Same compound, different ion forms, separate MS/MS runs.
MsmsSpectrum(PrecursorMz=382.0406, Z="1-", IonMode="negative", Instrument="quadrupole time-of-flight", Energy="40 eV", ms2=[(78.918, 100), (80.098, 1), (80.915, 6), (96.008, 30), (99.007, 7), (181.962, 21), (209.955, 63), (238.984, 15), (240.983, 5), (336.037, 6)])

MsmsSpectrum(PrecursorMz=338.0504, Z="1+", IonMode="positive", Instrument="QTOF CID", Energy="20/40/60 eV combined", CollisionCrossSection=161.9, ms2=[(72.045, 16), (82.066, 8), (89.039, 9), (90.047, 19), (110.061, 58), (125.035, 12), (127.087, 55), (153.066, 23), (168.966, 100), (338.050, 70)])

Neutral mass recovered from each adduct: 337.0424 from 382.0406 as [M+HCOO]-, 337.0431 from 338.0504 as [M+H]+.
{"formula": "C14H16BrN3O2", "fragments": "from the [M+HCOO]- precursor, 336.037 C14H15BrN3O2-, 238.984 C9H8BrN2O-, 209.955 C8H5BrNO-, 181.962 C7H5BrN-, 78.918 Br-", "smiles": "c1ccc(CNC(=O)NCc2cc(CC)no2)cc1Br"}
